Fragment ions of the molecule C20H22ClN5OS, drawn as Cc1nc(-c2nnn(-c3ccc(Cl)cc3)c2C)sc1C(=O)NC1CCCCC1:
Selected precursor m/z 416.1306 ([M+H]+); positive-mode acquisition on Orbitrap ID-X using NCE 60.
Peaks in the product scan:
strong (>30%): 164.0258 100.0213 [C4H6NS+] 207.9980 228.0713
medium (5-30%): 263.0399 227.0635 156.0678 271.0771 143.0271 [C5H7N2OS+] 190.0290 306.0459 112.0213
